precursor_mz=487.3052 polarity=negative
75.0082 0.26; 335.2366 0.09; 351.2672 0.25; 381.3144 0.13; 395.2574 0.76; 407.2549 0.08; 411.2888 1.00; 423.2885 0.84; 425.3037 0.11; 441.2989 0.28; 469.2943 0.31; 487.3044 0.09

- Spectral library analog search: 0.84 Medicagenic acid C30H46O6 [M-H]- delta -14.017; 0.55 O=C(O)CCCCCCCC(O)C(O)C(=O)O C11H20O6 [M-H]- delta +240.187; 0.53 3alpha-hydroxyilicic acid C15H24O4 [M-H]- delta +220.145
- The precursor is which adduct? [M-H]-
- Which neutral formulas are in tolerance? C21H47F2N4O2PS (-0.1 ppm), C28H39F3N4 (-0.4 ppm), C17H45ClN10O2S (-2.3 ppm), C29H44O6 (-2.7 ppm), C20H46FN4O6P (-2.9 ppm); 49 CHNOPSFCl formulas within 5 ppm
- Which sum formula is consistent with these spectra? C29H44O6
- What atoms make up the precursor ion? C29H43O6-
- Key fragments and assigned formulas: 469.2943 C29H41O5-, 441.2989 C28H41O4-, 423.2885 C28H39O3-, 411.2888 C27H39O3-, 395.2574 C26H35O3-
- Which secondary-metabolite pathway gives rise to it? Terpenoids / Triterpenoids / Oleanane triterpenoids
- Structural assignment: CC1(C)CCC2(C(=O)O)CCC3=C(CCC4C3(C)CCC3C4(C)CC(O)C(O)C3(C)C(=O)O)C2C1
- Which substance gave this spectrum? Polygalic acid
- MS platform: Orbitrap ID-X
- Which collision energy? NCE 60%
